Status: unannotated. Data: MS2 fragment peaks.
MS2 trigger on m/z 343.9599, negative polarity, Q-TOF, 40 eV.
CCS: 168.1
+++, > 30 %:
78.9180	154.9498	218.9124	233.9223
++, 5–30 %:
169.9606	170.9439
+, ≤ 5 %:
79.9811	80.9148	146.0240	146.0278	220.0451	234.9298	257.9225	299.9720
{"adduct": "[M-H]-", "formula": "C12H12BrNO4S", "smiles": "O=C(O)c1ccc(S(=O)(=O)NC2CC=CC2)c(Br)c1"}
